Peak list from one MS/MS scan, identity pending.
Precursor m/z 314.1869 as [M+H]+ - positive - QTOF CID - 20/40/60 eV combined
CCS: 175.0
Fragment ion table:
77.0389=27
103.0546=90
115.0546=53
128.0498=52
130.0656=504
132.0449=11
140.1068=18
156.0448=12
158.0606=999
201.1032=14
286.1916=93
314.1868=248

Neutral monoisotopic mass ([M+H]+): 314.1869 - 1.0073 = 313.1796 Da
Formula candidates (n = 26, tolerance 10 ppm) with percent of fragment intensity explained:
C11H23N9S -0.3 ppm, 36%
C9H25FN7O2P +1.6 ppm, 56%
C18H23N3O2 +1.9 ppm, 94%
C11H20FN9O +6.8 ppm, 37%
Note: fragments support C18H23N3O2 best. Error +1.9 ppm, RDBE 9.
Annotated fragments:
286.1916 C17H24N3O+, loss of carbon monoxide (CO)
158.0606 C10H8NO+, loss of C8H16N2O
130.0656 C9H8N+, loss of C9H16N2O2
128.0498 C9H6N+, loss of C9H18N2O2
Compound: 3-[(2-methyl-3-oxo-2-propylpiperazin-1-yl)methyl]-1,2-dihydroquinolin-2-one. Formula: C18H23N3O2. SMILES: CCCC1(C)C(=O)NCCN1Cc1cc2ccccc2[nH]c1=O.
